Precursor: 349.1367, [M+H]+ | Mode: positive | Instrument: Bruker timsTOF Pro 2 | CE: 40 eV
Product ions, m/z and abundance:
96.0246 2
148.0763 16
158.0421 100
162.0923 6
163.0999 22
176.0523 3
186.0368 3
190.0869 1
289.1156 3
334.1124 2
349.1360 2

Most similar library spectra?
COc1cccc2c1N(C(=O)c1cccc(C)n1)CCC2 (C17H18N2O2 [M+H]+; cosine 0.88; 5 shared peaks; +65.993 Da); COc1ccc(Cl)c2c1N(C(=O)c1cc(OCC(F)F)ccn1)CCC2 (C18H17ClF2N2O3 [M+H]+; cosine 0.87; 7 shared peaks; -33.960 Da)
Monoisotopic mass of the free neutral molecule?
348.1285
What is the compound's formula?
C18H18F2N2O3
Major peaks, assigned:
186.0368 C8H6F2NO2+, 158.0421 C7H6F2NO+
Structure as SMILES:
COc1cccc2c1N(C(=O)c1cc(OCC(F)F)ccn1)CCC2
